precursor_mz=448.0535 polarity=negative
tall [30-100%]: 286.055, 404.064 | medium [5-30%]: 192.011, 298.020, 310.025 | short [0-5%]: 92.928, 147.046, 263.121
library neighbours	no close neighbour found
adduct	[M+HCOO]-
formula	C19H17NO5S2
smiles	O=C(c1cc2ccccc2oc1=O)N(Cc1cccs1)C1CCS(=O)(=O)C1
instrument	Bruker timsTOF Pro 2
collision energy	20 eV
ccs	197.7
